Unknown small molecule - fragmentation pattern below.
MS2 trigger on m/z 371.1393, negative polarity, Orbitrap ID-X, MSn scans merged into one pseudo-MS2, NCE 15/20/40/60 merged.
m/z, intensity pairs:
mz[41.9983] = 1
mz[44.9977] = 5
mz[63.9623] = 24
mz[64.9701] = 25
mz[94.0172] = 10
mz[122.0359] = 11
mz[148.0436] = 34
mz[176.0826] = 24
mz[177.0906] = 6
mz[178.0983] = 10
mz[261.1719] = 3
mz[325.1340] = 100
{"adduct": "[M+HCOO]-", "neutral_losses": "CH2O2 (formic acid from the adduct) to 325.1340", "formula": "C14H22N4O3S", "smiles": "N1(S(=O)(=O)C2CCN(C(=O)c3cn[nH]c3)CC2)CCCCC1"}
